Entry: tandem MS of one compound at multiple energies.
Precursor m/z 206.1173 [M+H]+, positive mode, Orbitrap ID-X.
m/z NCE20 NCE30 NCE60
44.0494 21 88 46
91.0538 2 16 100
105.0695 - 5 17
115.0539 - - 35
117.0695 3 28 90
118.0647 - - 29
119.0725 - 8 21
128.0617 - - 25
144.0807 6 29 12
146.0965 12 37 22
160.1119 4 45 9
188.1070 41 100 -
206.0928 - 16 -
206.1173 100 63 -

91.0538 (C7H7+) becomes the base peak at high energy, while 206.1173 (C12H16NO2+) holds that role at low energy.
Question: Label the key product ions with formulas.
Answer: 188.1070 C12H14NO+; 160.1119 C11H14N+; 146.0965 C10H12N+; 144.0807 C10H10N+; 128.0617 C10H8+; 119.0725 C8H9N+; 118.0647 C8H8N+; 117.0695 C9H9+
Question: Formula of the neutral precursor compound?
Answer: C12H15NO2
Question: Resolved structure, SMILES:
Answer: O=C(O)C1CNCC(c2ccccc2)C1
